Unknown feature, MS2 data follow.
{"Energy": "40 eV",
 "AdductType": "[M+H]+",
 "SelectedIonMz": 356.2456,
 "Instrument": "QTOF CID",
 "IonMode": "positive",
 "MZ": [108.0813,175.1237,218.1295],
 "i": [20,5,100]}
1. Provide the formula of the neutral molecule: C20H29N5O
2. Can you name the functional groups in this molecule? urea, pyridine, piperidine
3. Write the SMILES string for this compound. CCn1ccc(CN(C)C(=O)NCC2CCN(c3ccncc3)CC2)c1
